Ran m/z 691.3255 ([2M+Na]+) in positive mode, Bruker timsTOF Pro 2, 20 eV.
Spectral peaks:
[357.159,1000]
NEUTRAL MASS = 334.1693
FORMULA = C18H23FN2O3
